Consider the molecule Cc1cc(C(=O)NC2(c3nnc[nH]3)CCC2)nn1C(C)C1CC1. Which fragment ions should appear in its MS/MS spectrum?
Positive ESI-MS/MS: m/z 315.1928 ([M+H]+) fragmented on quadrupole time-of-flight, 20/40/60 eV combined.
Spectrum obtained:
short [≤ 5 %]: 78.0348 [C5H4N+], 190.1346 [C11H16N3+], 230.1039 [C11H12N5O+], 268.1556, 297.1827 [C16H21N6+]
medium [5–30 %]: 95.0616, 107.0495, 126.0671 [C5H8N3O+], 194.1299 [C10H16N3O+]
tall [> 30 %]: 109.0405 [C5H5N2O+], 122.0721 [C6H8N3+], 177.1032 [C10H13N2O+], 247.1307 [C11H15N6O+], 315.1935 [C16H23N6O+]
CCS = 179.8
